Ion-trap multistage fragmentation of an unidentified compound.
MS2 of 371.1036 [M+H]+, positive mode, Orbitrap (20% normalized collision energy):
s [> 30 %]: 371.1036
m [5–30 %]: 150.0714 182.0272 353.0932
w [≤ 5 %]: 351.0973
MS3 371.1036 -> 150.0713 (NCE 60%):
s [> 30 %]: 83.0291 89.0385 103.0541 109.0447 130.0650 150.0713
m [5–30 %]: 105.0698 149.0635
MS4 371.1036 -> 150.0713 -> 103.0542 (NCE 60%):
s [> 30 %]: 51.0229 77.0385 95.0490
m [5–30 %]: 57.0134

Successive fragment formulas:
C17H18F3N2O2S+ -(C8H9F2NO2S)-> C9H9FN+ -(CH2FN)-> C8H7+
Q: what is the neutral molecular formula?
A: C17H17F3N2O2S
Q: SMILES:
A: CN(Cc1ccccc1C(F)(F)F)C(=O)c1cnc(C2CCCO2)s1
